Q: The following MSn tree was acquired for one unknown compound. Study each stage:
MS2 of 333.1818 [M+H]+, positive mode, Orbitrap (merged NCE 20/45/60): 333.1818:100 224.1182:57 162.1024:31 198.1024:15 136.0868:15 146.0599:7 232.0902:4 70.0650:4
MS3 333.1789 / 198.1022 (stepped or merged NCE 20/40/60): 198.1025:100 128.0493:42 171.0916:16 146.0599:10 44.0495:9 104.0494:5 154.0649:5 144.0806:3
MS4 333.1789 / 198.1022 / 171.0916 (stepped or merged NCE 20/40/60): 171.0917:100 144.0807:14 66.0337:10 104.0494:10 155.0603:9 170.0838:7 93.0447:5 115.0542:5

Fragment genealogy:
C19H21N6+, minus C7H9N3 gives C12H12N3+, minus CHN gives C11H11N2+
1. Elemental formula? C19H20N6
2. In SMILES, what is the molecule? Cc1nccc(N2CCN(c3cc(-c4ccccc4)ncn3)CC2)n1
